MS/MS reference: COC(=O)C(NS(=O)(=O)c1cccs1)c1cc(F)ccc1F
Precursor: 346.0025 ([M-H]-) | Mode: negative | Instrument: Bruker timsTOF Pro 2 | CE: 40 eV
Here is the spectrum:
|m/z|rel. int. %|
|---|---|
|82.996|100|
|146.958|58|
|285.981|14|
|113.020|11|
|138.015|9|
|107.991|8|
|123.986|5|
|171.952|5|
|93.014|4|
|80.981|3|
|175.002|3|
|202.013|3|
|118.009|3|
|151.001|2|
